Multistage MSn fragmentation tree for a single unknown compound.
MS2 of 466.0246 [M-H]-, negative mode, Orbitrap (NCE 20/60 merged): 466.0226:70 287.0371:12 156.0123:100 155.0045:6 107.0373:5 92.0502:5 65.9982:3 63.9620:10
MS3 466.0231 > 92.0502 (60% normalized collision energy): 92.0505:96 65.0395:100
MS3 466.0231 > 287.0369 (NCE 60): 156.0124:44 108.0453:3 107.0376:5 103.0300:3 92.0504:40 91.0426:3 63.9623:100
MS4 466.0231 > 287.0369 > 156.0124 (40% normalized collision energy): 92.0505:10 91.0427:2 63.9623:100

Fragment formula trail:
C20H12ClF3N3O3S- -(C14H6ClF3N2O3S)-> C6H6N-
Give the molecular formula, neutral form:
C20H13ClF3N3O3S
Inferred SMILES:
N#Cc1cc(NS(=O)(=O)c2ccc(N)cc2)ccc1Oc1ccc(Cl)c(C(F)(F)F)c1
What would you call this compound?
Lp-PLA2-IN-3
